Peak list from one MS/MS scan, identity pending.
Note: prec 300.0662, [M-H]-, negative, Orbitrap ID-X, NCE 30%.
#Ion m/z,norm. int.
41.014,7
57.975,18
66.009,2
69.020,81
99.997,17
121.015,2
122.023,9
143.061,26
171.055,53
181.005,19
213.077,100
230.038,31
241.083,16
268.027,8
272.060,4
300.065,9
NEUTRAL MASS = 301.0746
PRECURSOR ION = C12H10N7OS-
FRAGMENTS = 230.038 C11H8N3OS-, 99.997 C2H2N3S-, 69.020 CHN4-
FORMULA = C12H11N7OS
RDBE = 11
GROUPS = amide, benzene ring
SMILES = O=C(Nc1nncs1)C(Cc1ccccc1)n1cnnn1
